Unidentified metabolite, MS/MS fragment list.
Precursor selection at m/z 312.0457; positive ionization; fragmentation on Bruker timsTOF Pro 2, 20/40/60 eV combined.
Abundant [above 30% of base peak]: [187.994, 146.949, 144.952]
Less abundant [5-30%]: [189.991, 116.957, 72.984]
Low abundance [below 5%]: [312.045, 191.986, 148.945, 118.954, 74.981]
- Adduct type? [M+H]+
- What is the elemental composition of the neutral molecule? C14H14ClNO3S
- Which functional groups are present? amide, methoxy, benzene ring, thiophene, aryl chloride
- What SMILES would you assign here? c1(C(=O)NCCOc2ccc(OC)cc2)ccc(Cl)s1
